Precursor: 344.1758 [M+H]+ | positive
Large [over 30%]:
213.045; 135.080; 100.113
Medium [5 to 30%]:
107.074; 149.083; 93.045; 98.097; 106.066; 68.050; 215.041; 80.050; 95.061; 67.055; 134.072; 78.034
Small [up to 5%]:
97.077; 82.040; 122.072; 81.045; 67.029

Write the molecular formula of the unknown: C14H25N5O3S
Which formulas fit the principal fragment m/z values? 213.045 C7H9N4O2S+; 149.083 C7H9N4+; 100.113 C6H14N+; 98.097 C6H12N+; 93.045 C5H5N2+
Elucidated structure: COCc1nc2n(n1)CCCC2NS(=O)(=O)N1CCCCCC1
Instrument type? Bruker timsTOF Pro 2
Collision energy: 60 eV
Collision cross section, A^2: 179.2
